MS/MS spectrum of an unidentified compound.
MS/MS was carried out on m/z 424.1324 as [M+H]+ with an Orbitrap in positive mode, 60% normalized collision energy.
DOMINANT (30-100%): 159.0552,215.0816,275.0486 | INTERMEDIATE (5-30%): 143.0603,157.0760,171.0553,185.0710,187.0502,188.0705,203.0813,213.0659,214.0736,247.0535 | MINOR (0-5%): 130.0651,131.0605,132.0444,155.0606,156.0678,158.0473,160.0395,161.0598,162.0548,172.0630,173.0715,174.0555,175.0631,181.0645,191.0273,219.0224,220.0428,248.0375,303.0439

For [M+H]+ the neutral molecule weighs 424.1324 - 1.0073 = 423.1251.
Elemental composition C22H21N3O4S (-0.4 ppm, RDBE 14), picked from 104 formulas within 5 ppm.
Explaining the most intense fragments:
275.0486 C13H11N2O3S+, loss of C9H11NO
215.0816 C12H11N2O2+, loss of C10H11NO2S
187.0502 C10H7N2O2+, loss of C12H15NO2S
159.0552 C9H7N2O+, loss of C13H15NO3S
157.0760 C10H9N2+, loss of C12H13NO4S
Fragment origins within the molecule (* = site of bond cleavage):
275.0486 *CSc1nccn(-c2ccc3c(c2)OCCO3)c1=O
Verdict: Cc1ccc(NC(=O)CSc2nccn(-c3ccc4c(c3)OCCO4)c2=O)c(C)c1 (formula C22H21N3O4S).
